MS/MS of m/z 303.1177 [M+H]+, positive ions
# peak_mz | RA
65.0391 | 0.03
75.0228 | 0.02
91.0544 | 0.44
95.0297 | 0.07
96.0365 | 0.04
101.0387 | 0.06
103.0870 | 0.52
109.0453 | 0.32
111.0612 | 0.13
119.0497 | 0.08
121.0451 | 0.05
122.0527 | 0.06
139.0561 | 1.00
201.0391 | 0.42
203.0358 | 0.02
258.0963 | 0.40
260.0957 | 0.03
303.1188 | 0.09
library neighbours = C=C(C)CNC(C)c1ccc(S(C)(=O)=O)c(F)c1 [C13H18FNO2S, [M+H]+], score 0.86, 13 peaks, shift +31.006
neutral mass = 302.1100
formula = C13H19FN2O3S
groups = amide, sulfone, secondary amine, benzene ring, aryl fluoride
smiles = CCC(NC(C)c1ccc(S(C)(=O)=O)c(F)c1)C(N)=O
instrument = Bruker timsTOF Pro 2
collision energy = stepped 20/40/60 eV
ccs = 172.2
